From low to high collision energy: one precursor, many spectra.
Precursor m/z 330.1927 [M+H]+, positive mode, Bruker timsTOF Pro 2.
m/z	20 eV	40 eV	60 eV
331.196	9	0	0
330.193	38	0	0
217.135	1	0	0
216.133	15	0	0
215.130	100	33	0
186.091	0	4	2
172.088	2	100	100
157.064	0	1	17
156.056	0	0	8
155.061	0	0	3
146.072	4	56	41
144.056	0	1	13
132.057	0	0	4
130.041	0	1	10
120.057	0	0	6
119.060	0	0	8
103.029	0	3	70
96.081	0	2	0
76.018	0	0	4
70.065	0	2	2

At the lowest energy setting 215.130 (C12H15N4+) is the base peak; at the highest, 172.088 (C10H10N3+) is.
{"formula": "C17H23N5O2", "smiles": "CC(C(=O)N1CCOCC1)N1CCN(c2cc(C#N)ccn2)CC1"}
